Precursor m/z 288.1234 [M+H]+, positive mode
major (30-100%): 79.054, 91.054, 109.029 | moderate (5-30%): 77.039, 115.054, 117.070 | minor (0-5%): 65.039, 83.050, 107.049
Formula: C16H17NO4
Diagnostic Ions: 77.039 = phenyl
Smiles: CCC(NC(=O)c1ccc(C)o1)(C(=O)O)c1ccccc1
Instrument: Bruker timsTOF Pro 2
Collision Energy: 60 eV
Ccs: 163.1
